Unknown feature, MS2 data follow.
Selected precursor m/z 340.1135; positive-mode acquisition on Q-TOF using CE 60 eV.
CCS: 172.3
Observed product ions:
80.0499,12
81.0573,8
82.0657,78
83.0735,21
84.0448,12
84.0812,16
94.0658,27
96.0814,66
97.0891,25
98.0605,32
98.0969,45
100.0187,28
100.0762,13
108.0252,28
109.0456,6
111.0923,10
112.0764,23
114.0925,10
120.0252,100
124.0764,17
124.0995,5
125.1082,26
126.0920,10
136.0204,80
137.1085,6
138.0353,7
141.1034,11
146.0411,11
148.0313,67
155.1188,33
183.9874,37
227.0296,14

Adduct [M+H]+ -> M = 340.1135 - 1.0073 = 339.1062 Da
Searched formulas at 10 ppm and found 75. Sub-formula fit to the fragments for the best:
C23H14FNO +0.8 ppm, 84%
C13H12F3N7O +2.0 ppm, 92%
C20H15F2NO2 -2.5 ppm, 84%
C15H18FN3O3S +2.8 ppm, 99%
C11H17F3N5O2P -2.9 ppm, 83%
The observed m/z 183.9874 matches C7H3FNO2S+, which is contained in C15H18FN3O3S and absent from C13H12F3N7O.
Chosen: C15H18FN3O3S. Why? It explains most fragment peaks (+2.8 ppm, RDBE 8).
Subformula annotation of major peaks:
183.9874 C7H3FNO2S+, loss of C8H16N2O
120.0252 C7H3FN+, loss of C8H16N2O3S
98.0969 C6H12N+, loss of C9H7FN2O3S
96.0814 C6H10N+, loss of C9H9FN2O3S
82.0657 C5H8N+, loss of C10H11FN2O3S
Cleaved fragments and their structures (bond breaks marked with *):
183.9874 *S(=O)(=O)c1ccc(F)cc1C#N
120.0252 *c1ccc(F)cc1C#N
98.0969 *C1CCN(C)CC1*
96.0814 *C1CCN(C)CC1*
Best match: CN1CCC2OCCN(S(=O)(=O)c3ccc(F)cc3C#N)C2C1 [C15H18FN3O3S]
